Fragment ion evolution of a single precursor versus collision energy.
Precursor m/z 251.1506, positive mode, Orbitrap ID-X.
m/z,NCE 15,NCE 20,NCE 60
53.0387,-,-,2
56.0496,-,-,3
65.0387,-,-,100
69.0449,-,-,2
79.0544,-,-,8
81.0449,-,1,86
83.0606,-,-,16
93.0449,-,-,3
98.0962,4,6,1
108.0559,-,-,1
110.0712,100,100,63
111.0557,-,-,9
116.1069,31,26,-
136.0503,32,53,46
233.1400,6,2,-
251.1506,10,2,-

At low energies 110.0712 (C5H8N3+) dominates the spectrum; 65.0387 (C5H5+) does so at high energies.
Which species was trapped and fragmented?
[M+H]+
Fragment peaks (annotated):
136.0503 C6H6N3O+; 116.1069 C6H14NO+; 110.0712 C5H8N3+; 83.0606 C4H7N2+; 81.0449 C4H5N2+; 65.0387 C5H5+
Determine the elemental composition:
C12H18N4O2
Enter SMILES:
O=C(NCCC1(O)CCC1)NCc1cccnn1
